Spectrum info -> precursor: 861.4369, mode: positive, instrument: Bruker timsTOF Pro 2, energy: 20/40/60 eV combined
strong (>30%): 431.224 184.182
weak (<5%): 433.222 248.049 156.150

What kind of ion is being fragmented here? [2M+H]+
Top-ranked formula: C21H30N6O2S
Structure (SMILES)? CCN1CCN(C2CCN(C(=O)Nc3nnc(Cc4cccc(OC)c4)s3)C2)CC1
